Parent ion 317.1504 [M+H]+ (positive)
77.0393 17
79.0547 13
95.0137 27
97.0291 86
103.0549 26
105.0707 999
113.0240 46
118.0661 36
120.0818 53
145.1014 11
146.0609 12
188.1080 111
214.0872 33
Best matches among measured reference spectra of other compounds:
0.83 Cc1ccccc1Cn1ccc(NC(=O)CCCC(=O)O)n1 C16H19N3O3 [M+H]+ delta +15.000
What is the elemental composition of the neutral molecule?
C17H20N2O4
Give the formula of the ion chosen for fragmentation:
C17H21N2O4+
Exercise: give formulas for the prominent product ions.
188.1080 C12H14NO+; 105.0707 C8H9+; 97.0291 C5H5O2+
Structural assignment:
O=C1CCCN1Cc1ccccc1CNC(=O)C1(C(=O)O)CC1
MS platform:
Bruker timsTOF Pro 2
CE:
40 eV
CCS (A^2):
173.1
